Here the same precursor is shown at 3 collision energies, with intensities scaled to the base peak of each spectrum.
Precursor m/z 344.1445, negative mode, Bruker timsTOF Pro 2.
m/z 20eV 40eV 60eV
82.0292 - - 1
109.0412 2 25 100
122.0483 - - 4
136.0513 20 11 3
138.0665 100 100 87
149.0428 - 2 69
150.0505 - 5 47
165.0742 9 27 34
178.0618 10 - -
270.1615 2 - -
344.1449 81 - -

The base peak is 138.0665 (C6H8N3O-) when the collision energy is low and 109.0412 (C5H5N2O-) when it is high.
State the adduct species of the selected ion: [M-H]-. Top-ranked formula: C18H23N3O2S. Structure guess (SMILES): Cc1cc(=O)[nH]c(CNC(=O)CSc2ccc(C(C)(C)C)cc2)n1.
